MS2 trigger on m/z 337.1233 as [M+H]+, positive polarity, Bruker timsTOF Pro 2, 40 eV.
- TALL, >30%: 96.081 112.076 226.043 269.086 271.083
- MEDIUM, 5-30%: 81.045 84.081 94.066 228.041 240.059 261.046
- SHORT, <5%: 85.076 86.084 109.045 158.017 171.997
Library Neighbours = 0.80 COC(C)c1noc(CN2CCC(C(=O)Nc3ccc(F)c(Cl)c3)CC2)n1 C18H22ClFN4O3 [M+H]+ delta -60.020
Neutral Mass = 336.1153
Candidate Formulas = C16H18ClFN4O (+2.1 ppm), C11H23F2O7P (+3.2 ppm), C18H18F2O4 (-3.8 ppm), C10H17FN6O6 (-9.9 ppm); 75 CHNOPSFCl formulas within 10 ppm
Formula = C16H18ClFN4O
Rdbe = 9
Groups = amide; tertiary amine; benzene ring; piperidine; imidazole; aryl fluoride; aryl chloride
Name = N-(3-chloro-4-fluorophenyl)-1-[(1H-imidazol-2-yl)methyl]piperidine-4-carboxamide
Smiles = O=C(Nc1ccc(F)c(Cl)c1)C1CCN(Cc2ncc[nH]2)CC1
